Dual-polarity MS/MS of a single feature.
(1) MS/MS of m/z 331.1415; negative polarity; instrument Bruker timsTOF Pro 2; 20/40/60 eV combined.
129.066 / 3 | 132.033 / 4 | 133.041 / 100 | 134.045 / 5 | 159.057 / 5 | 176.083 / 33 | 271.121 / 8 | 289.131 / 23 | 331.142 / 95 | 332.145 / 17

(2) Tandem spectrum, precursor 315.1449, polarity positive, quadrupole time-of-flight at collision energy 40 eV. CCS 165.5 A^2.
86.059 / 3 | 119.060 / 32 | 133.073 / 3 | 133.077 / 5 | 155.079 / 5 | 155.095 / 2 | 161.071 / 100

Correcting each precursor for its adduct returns 332.1488 from 331.1415 as [M-H]-, 332.1482 from 315.1449 as [M+H-H2O]+.
Proposed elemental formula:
C16H20N4O4
Fragment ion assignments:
from the [M-H]- precursor, 289.131 C14H17N4O3-, 271.121 C14H15N4O2-, 176.083 C9H10N3O-, 159.057 C9H7N2O-, 133.041 C7H5N2O-
Elucidated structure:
CC(=O)N1CCOCC1C(=O)NCCn1c(=O)[nH]c2ccccc21
